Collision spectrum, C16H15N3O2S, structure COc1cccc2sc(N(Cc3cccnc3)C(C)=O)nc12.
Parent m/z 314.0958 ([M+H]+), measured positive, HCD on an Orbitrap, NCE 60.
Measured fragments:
- large [over 30%]: 92.0493 [C6H6N+], 93.0572 [C6H7N+]
- medium [5 to 30%]: 65.0384, 107.0602 [C6H7N2+], 110.0599, 151.0323 [C7H7N2S+], 179.0275 [C8H7N2OS+], 180.0353 [C8H8N2OS+], 240.0353 [C13H8N2OS+], 255.0587 [C14H11N2OS+], 272.0856 [C14H14N3OS+]
- small [up to 5%]: 166.0322 [C8H8NOS+], 193.0430 [C9H9N2OS+], 224.0821, 256.0541 [C13H10N3OS+], 280.0543 [C15H10N3OS+]
